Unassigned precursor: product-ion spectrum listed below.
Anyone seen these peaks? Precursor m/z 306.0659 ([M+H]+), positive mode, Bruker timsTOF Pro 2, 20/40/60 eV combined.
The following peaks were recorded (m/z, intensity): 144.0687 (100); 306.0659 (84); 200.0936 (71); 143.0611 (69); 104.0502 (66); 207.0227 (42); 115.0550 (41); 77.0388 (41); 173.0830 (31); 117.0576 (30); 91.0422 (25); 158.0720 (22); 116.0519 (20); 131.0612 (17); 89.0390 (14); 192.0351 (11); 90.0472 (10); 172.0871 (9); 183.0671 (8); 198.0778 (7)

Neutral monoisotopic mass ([M+H]+): 306.0659 - 1.0073 = 305.0586 Da
For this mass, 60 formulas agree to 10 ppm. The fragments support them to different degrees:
C12H11N5O3S +1.2 ppm, 100%
C11H13ClFN3O4 +2.5 ppm, 99%
C9H12FN5O4S -2.6 ppm, 100%
C10H13FN3O5P +3.1 ppm, 100%
C10H16N3O4PS -4.2 ppm, 100%
Equal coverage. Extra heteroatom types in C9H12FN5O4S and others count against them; C12H11N5O3S stands (+1.2 ppm, RDBE 10).
Here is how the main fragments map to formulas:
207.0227 C9H7N2O2S+, loss of C3H5N3O
144.0687 C9H8N2+, loss of C3H4N3O3S
143.0611 C9H7N2+, loss of C3H5N3O3S
77.0388 C6H5+, loss of C6H7N5O3S; phenyl
These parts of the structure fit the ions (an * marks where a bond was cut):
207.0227 *S(=O)(=O)c1cnn(-c2ccccc2)c1
144.0687 *c1cnn(-c2ccccc2)c1
143.0611 *c1cnn(-c2ccccc2)c1
77.0388 *c1ccccc1
Assigned: N-(5-methyl-1,2,4-oxadiazol-3-yl)-1-phenyl-1H-pyrazole-4-sulfonamide / C12H11N5O3S / Cc1nc(NS(=O)(=O)c2cnn(-c3ccccc3)c2)no1
